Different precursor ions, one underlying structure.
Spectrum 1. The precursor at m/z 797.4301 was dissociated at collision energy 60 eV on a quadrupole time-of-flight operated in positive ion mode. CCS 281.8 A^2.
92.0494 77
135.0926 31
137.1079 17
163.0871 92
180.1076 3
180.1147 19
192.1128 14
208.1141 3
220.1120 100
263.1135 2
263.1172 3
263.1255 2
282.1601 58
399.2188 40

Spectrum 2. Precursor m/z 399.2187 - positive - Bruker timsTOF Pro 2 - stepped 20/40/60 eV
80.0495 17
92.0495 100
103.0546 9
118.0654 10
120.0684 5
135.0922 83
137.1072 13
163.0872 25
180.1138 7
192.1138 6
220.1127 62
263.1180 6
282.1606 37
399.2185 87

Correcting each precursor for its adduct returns 398.2114 from 797.4301 as [2M+H]+, 398.2114 from 399.2187 as [M+H]+.
- Elemental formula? C25H26N4O
- Top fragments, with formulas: from the [M+H]+ precursor, 282.1606 C17H20N3O+, 220.1127 C16H14N+, 163.0872 C9H11N2O+, 135.0922 C8H11N2+, 92.0495 C6H6N+
- Elucidated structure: N(CC)(Cc1ccncc1)C(=O)NCC(c1ccccc1)c1c[nH]c2ccccc12
